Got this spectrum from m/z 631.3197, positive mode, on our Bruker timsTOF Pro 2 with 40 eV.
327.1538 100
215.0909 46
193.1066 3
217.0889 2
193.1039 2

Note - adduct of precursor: [2M+Na]+
Give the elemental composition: C14H20N6O2
State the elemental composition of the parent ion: C28H40N12NaO4+
Propose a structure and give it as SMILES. CCCc1noc(CN2CCN(c3cnn(C)c3)C(=O)C2)n1
Identity: 1-(1-methyl-1H-pyrazol-4-yl)-4-[(3-propyl-1,2,4-oxadiazol-5-yl)methyl]piperazin-2-one
